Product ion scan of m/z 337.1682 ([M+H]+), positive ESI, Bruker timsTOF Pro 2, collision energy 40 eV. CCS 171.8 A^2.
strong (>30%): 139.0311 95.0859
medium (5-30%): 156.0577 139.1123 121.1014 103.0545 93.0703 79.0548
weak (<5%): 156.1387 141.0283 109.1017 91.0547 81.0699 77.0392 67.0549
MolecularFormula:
C18H25ClN2O2
Canonical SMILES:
O=C(NCCc1cccc(Cl)c1)NC1CCCC12CCOCC2
